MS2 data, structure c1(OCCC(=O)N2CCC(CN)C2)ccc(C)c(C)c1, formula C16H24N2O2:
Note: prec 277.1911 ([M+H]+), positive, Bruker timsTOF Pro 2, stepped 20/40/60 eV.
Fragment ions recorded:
Peak: 77.0388 / 3; Peak: 79.0545 / 4; Peak: 82.0654 / 3; Peak: 84.0812 / 17; Peak: 101.1077 / 15; Peak: 103.0549 / 3; Peak: 105.0704 / 17; Peak: 107.0861 / 3; Peak: 127.0873 / 4; Peak: 135.0810 / 11
Peak: 137.1077 / 6; Peak: 155.1186 / 49; Peak: 177.0917 / 5; Peak: 259.1809 / 3; Peak: 277.1915 / 100
Collision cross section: 166.8
